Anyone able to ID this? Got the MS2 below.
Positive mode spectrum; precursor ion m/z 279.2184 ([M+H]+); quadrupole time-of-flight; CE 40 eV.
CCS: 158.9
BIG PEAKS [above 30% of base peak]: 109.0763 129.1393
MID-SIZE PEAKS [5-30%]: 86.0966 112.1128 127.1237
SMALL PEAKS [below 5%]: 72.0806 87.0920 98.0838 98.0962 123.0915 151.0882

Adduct [M+H]+ -> M = 279.2184 - 1.0073 = 278.2111 Da
At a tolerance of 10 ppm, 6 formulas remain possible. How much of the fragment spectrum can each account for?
C15H26N4O +1.7 ppm, 96%
C12H27FN4O2 -2.4 ppm, 50%
C13H31N2O2P -4.3 ppm, 49%
C8H23FN10 +7.2 ppm, 49%
Most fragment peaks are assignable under C15H26N4O, so it is kept (+1.7 ppm, RDBE 5).
Sub-formulas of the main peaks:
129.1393 C7H17N2+, loss of C8H10N2O
127.1237 C7H15N2+, loss of C8H12N2O
112.1128 C7H14N+, loss of C8H13N3O
109.0763 C6H9N2+, loss of C9H18N2O
98.0838 C5H10N2+, loss of C10H17N2O
86.0966 C5H12N+, loss of C10H15N3O
Everything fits N1(C(=O)CCc2cnn(C)c2C)CCN(C)CC1CC, a C15H26N4O molecule.
